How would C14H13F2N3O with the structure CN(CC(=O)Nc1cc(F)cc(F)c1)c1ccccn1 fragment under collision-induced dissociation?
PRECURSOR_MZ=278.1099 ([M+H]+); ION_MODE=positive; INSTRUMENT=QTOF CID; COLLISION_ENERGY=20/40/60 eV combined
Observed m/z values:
large: 121.0764, 149.0715. medium: 78.0339, 80.0498. small: 94.0652.
CCS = 163.2
